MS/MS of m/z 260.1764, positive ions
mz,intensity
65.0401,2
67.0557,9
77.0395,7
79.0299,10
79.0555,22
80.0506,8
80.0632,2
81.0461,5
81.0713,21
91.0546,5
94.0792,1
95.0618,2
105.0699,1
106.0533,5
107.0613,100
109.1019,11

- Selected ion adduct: [M+H]+
- Proposed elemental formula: C15H21N3O
- Formula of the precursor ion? C15H22N3O+
- Annotate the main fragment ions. 109.1019 C8H13+; 107.0613 C6H7N2+; 81.0713 C6H9+; 79.0555 C6H7+; 79.0299 C4H3N2+
- Neutral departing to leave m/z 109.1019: C7H9N3O
- Name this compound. N-[(1S)-1-(pyrazin-2-yl)ethyl]spiro[2.5]octane-6-carboxamide
- Structure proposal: CC(NC(=O)C1CCC2(CC1)CC2)c1cnccn1
- MS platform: Bruker timsTOF Pro 2
- Collision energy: 60 eV
- Collision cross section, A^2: 162.8
